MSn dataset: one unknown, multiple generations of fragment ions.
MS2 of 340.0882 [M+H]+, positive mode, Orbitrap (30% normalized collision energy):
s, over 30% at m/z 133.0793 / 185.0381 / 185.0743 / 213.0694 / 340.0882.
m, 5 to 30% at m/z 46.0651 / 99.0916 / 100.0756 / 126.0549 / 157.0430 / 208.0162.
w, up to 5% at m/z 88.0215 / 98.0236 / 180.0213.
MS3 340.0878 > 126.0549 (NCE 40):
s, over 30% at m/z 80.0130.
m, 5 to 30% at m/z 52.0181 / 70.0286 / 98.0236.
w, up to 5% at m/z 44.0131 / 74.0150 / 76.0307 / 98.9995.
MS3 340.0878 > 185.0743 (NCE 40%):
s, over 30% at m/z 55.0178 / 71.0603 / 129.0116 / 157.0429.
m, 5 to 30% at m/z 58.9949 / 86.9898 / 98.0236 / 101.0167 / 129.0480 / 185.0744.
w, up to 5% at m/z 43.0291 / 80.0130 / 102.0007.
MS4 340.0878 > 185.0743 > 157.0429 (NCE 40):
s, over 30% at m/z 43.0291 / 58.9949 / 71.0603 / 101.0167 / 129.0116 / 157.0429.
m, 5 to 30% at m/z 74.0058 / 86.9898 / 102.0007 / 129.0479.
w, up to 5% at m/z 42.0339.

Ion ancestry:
C15H19ClN3O2S+ -(C9H11ClN2S)-> C6H8NO2+
C15H19ClN3O2S+ -(C7H6ClNO)-> C8H13N2OS+ -(C2H4)-> C6H9N2OS+
formula: C15H18ClN3O2S
smiles: CCN=C1SC(C(=O)Nc2ccc(Cl)cc2)CC(=O)N1CC
